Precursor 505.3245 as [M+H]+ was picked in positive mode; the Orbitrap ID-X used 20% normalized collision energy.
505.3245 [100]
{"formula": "C24H40N8O4", "rdbe": "9"}
